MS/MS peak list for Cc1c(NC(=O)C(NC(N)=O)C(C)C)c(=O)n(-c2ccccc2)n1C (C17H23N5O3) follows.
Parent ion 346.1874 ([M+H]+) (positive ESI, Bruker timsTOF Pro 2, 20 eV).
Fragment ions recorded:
peakList = [(346.1876,47),(329.1613,48),(328.1765,10),(303.1819,79),(214.0979,27),(204.1139,100),(125.0601,21)]
Ion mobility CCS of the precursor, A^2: 184.7
